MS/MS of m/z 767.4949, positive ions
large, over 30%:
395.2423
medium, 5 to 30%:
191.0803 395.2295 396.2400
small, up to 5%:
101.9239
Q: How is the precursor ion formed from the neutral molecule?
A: [2M+Na]+
Q: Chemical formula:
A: C21H32N4O2
Q: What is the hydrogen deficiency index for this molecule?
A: 8
Q: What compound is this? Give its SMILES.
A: CNC(=O)C1CCCC1NC(=O)NC1CCN(C(C)c2ccccc2)CC1
Q: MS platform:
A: Bruker timsTOF Pro 2
Q: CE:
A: 40 eV
